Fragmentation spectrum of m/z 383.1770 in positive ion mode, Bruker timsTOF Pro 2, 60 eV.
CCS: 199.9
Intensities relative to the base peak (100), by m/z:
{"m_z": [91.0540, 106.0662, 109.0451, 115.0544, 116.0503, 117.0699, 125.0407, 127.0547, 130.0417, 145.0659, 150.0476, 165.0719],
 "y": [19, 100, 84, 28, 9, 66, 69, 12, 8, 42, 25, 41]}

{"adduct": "[M+H]+", "formula": "C22H23FN2O3", "smiles": "O=C(Cc1ccc(NC(=O)C2CC2)cc1)NC1CCCOc2c(F)cccc21", "name": "N-(4-{[(9-fluoro-2,3,4,5-tetrahydro-1-benzoxepin-5-yl)carbamoyl]methyl}phenyl)cyclopropanecarboxamide"}
